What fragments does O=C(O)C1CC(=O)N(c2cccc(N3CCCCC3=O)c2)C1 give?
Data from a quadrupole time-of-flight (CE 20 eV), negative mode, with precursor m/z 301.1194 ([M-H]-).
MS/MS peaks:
99.0091 / 193;
215.0828 / 28;
257.1301 / 798;
271.1087 / 93;
301.1199 / 999
CCS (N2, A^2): 184.2
